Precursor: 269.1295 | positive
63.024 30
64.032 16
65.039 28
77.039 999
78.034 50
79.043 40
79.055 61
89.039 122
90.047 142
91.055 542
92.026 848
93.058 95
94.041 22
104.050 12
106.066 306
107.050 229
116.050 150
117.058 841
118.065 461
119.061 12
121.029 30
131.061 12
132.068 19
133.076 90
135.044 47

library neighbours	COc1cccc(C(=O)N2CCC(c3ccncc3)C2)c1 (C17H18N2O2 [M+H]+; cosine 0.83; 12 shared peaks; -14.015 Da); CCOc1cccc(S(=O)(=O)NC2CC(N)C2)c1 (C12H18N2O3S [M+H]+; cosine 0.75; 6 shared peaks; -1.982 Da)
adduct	[M+H]+
formula	C16H16N2O2
precursor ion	C16H17N2O2+
fragments	117.058 C8H7N+, 92.026 C6H4O+, 77.039 C6H5+
diagnostic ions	77.039 = phenyl
smiles	c1ccncc1C1CC1NC(=O)c1cccc(OC)c1
name	3-methoxy-N-[(1S,2R)-2-(pyridin-3-yl)cyclopropyl]benzamide
instrument	Bruker timsTOF Pro 2
collision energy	60 eV
ccs	171.1
